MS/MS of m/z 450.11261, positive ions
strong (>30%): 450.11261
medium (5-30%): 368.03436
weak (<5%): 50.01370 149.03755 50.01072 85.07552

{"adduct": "[M+H]+", "neutral_mass": "449.1055", "candidate_formulas": "C18H22F3N3O3S2 (-0.3 ppm), C16H16F5N7OS (-0.9 ppm), C16H24F4NO5PS (+1.0 ppm), C24H15N7OS (-1.2 ppm); 142 CHNOPSFCl formulas within 5 ppm", "formula": "C18H22F3N3O3S2", "fragments": "368.03436 C12H13F3N3O3S2+", "smiles": "FC(F)(F)c1cc(-c2csc(S(=O)(=O)N3CCN(C4CCCCC4)CC3)c2)no1", "name": "1-CYCLOHEXYL-4-({4-[5-(TRIFLUOROMETHYL)-1,2-OXAZOL-3-YL]THIOPHEN-2-YL}SULFONYL)PIPERAZINE", "instrument": "Orbitrap ID-X", "collision_energy": "NCE 20%"}
